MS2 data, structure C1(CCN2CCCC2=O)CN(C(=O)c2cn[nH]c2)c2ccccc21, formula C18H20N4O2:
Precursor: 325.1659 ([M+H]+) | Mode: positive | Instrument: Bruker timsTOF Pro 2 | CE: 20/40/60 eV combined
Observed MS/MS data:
MZ;relative abundance;annotation
70.0653;25;C4H8N+
95.0242;341;C4H3N2O+
98.0602;108;C5H8NO+
106.0655;41;C7H8N+
118.0655;109;C8H8N+
130.0658;32;C9H8N+
131.0735;103;C9H9N+
138.0920;44;C8H12NO+
146.0972;340;C10H12N+
213.1389;25;C14H17N2+
231.1499;1000;C14H19N2O+
325.1664;83;C18H21N4O2+
Ion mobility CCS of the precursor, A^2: 169.2
